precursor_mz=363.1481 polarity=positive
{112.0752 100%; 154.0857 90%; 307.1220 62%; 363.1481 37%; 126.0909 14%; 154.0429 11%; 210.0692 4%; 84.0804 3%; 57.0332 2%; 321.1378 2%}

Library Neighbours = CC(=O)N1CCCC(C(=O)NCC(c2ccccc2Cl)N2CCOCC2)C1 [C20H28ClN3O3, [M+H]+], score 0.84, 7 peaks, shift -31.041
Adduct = [M+H]+
Candidate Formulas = C17H22N4O3S (-1.2 ppm), C17H25ClF2N2S (+3.6 ppm), C17H20ClFN6 (-3.8 ppm); 46 CHNOPSFCl formulas within 5 ppm
Formula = C17H22N4O3S
Fragments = 307.1220 C14H19N4O2S+; 154.0857 C8H12NO2+; 112.0752 C6H10NO+
Groups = amide, piperidine, thiophene
Smiles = CCc1nnc(-c2cc(NC(=O)C3CCN(C(C)=O)CC3)c(C)s2)o1
Name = 1-ACETYL-N-[5-(5-ETHYL-1,3,4-OXADIAZOL-2-YL)-2-METHYLTHIOPHEN-3-YL]PIPERIDINE-4-CARBOXAMIDE
Instrument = Orbitrap ID-X
Collision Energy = NCE 20
